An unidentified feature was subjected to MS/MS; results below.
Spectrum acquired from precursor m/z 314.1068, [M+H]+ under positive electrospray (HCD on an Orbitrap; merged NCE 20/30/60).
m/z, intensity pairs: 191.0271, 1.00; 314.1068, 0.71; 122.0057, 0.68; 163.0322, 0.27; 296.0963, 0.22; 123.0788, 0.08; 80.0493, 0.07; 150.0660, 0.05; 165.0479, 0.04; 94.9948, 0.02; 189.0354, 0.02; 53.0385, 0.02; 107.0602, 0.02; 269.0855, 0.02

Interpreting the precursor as [M+H]+ gives M = 314.1068 - 1.0073, i.e. 313.0995 Da.
For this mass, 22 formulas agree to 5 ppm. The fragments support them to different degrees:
C14H17ClFN3O2 +0.6 ppm, 71%
C15H15N5OS -0.7 ppm, 100%
C12H16FN5O2S -4.3 ppm, 91%
Fragments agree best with C15H15N5OS, which has 11 rings plus double bonds and a -0.7 ppm error.
Fragment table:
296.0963 C15H14N5S+, loss of water (H2O)
191.0271 C9H7N2OS+, loss of C6H9N3
165.0479 C8H9N2S+, loss of C7H7N3O
163.0322 C8H7N2S+, loss of C7H9N3O
150.0660 C7H8N3O+, loss of C8H8N2S
123.0788 C6H9N3+, loss of C9H7N2OS
Output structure Cc1cc(CNC(=O)c2cc(-c3cccs3)nn2C)ncn1, formula C15H15N5OS.
